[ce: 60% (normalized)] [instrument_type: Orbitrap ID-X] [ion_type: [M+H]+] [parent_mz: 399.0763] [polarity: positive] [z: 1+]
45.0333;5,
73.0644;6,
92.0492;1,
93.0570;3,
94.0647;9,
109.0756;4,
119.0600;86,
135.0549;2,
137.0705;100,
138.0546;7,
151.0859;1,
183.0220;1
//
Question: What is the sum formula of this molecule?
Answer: C17H19ClN2O5S
Question: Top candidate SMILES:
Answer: COCC(C)Oc1ccc(Cl)cc1S(=O)(=O)NC(=O)c1ccnc(C)c1
